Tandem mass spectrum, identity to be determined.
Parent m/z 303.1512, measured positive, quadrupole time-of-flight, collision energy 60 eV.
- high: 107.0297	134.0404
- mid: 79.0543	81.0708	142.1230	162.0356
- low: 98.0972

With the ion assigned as [M+H]+, the free molecule has mass 303.1512 - 1.0073 = 302.1439.
Taking C17H19FN2O2 from the 32 candidates at 10 ppm (+2.9 ppm error, RDBE 9).
Observed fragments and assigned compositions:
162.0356 C9H5FNO+, loss of C8H15NO
142.1230 C8H16NO+, loss of C9H4FNO
134.0404 C8H5FN+, loss of C9H15NO2
81.0708 C6H9+, loss of C11H11FN2O2
79.0543 C6H7+, loss of C11H13FN2O2
Product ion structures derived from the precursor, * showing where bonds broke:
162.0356 *C(=O)c1cc2c(F)cccc2[nH]1
142.1230 *N1CCOC2CCCCC21
134.0404 *c1cc2c(F)cccc2[nH]1
81.0708 *C1CCCCC1*
Our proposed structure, O=C(c1cc2c(F)cccc2[nH]1)N1CCOC2CCCCC21, matches the formula C17H19FN2O2.
